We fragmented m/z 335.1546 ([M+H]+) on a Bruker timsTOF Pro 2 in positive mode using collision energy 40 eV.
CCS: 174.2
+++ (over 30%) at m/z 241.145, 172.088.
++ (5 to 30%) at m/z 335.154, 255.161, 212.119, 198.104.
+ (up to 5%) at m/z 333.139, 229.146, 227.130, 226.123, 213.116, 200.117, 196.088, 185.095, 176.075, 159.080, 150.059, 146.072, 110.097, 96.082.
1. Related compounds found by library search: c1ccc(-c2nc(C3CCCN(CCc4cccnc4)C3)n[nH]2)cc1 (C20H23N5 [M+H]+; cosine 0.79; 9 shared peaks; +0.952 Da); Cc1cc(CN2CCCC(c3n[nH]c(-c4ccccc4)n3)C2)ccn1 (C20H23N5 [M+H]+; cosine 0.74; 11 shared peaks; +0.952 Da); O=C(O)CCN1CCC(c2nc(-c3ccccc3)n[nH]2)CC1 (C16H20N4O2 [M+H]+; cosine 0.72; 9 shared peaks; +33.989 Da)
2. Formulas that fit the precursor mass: C11H25F2N2O5P (+1.2 ppm), C16H22N4O2S (+2.9 ppm), C13H26N4O2S2 (-7.2 ppm), C9H25ClFN6O2P (+7.2 ppm), C21H22N2S (-9.1 ppm); 52 CHNOPSFCl formulas within 10 ppm
3. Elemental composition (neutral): C16H22N4O2S
4. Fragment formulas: 255.161 C15H19N4+, 241.145 C14H17N4+, 212.119 C13H14N3+, 198.104 C12H12N3+, 172.088 C10H10N3+
5. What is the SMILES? C1CCN(CCS(C)(=O)=O)CC1c1n[nH]c(-c2ccccc2)n1
6. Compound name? 1-(2-methanesulfonylethyl)-3-(5-phenyl-1H-1,2,4-triazol-3-yl)piperidine
